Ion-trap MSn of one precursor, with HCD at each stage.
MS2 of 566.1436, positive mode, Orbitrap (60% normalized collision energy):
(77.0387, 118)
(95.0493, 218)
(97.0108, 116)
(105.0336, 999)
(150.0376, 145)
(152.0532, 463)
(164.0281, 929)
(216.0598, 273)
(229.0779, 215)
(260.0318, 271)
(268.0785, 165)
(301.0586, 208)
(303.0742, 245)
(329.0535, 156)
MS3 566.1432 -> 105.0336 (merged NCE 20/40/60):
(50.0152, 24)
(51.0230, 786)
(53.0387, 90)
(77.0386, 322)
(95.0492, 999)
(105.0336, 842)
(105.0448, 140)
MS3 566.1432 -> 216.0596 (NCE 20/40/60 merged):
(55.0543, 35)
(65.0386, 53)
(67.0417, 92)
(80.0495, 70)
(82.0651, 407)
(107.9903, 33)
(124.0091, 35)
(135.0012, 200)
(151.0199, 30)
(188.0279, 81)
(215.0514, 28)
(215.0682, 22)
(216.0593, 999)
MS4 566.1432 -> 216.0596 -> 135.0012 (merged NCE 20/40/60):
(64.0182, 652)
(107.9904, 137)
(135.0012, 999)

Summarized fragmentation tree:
C29H24N7O2S2+ -(C22H19N7OS2)-> C7H5O+
C29H24N7O2S2+ -(C18H14N4O2S)-> C11H10N3S+ -(C5H7N)-> C6H3N2S+
PRECURSOR_TYPE: [M+H]+. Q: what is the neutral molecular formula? C29H23N7O2S2. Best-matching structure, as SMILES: O=C(c1ccccc1)c1ccc2nc(NC(=O)c3csc(C4CCN(c5ncnc6ccsc56)CC4)n3)[nH]c2c1.
